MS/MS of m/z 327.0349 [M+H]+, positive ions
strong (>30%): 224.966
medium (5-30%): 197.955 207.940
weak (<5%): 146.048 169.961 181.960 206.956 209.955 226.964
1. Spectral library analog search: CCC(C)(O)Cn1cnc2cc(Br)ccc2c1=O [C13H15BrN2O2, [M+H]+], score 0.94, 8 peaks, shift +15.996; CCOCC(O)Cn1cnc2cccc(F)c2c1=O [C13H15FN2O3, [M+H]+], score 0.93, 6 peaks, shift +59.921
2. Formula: C13H15BrN2O3
3. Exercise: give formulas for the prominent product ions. 224.966 C8H6BrN2O+; 207.940 C8H3BrNO+; 146.048 C8H6N2O+
4. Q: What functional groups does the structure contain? alcohol; benzene ring; pyrimidine; aryl bromide
5. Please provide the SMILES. CCOCC(O)Cn1cnc2cc(Br)ccc2c1=O
6. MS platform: Bruker timsTOF Pro 2
7. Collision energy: 40 eV
8. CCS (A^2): 164.1
